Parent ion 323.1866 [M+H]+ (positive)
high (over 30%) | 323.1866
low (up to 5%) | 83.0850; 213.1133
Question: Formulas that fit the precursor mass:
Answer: C19H22N4O (-0.1 ppm), C15H27FO6 (+0.5 ppm), C16H23FN4O2 (-3.7 ppm), C16H28F2O2S (+4.7 ppm); 13 CHNOPSFCl formulas within 5 ppm
Question: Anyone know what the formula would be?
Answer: C19H22N4O
Question: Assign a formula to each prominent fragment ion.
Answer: 213.1133 C12H13N4+; 83.0850 C6H11+
Question: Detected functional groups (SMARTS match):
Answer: benzene ring, pyrazole
Question: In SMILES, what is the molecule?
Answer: CCn1nccc1-c1cccc(-c2noc(C3CCCCC3)n2)c1
Question: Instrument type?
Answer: Orbitrap ID-X
Question: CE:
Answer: NCE 20%
